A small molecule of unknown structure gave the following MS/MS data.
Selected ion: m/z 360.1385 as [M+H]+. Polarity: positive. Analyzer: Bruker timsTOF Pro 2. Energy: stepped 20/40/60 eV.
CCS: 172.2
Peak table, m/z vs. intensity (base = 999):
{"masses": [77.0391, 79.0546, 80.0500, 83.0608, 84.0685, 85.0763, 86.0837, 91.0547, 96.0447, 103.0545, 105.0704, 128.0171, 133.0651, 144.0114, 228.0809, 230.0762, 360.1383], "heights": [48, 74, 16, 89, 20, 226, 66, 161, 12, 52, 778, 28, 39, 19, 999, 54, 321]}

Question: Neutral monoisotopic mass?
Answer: 359.1304
Question: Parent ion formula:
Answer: C18H22N3O3S+
Question: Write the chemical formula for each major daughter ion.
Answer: 105.0704 C8H9+, 91.0547 C7H7+, 85.0763 C4H9N2+, 83.0608 C4H7N2+, 79.0546 C6H7+
Question: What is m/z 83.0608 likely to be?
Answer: C4H7N2+
Question: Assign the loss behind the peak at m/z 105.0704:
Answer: C10H13N3O3S
Question: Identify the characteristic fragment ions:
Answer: 91.0547 = benzyl/tropylium, 77.0391 = phenyl
Question: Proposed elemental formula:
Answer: C18H21N3O3S
Question: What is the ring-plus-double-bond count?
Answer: 10
Question: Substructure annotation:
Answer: amide; sulfonamide; benzene ring; pyridine; piperazine
Question: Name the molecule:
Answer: 3-phenyl-1-[4-(pyridine-3-sulfonyl)piperazin-1-yl]propan-1-one
Question: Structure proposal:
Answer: O=C(CCc1ccccc1)N1CCN(S(=O)(=O)c2cccnc2)CC1
